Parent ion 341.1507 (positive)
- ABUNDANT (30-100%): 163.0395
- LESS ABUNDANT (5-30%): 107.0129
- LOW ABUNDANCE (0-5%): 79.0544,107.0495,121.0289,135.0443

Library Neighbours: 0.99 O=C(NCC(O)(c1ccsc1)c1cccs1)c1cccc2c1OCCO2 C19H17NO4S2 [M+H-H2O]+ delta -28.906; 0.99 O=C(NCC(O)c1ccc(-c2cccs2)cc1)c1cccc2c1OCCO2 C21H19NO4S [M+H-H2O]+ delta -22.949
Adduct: [M+H]+
Neutral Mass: 340.1423
Formula: C19H20N2O4
Precursor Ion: C19H21N2O4+
Fragments: 163.0395 C9H7O3+; 107.0129 C6H3O2+
Groups: amide; aniline nitrogen; benzene ring; morpholine
Smiles: O=C(Nc1ccccc1N1CCOCC1)c1cccc2c1OCCO2
Instrument: Bruker timsTOF Pro 2
Collision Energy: 40 eV
Ccs: 178.0
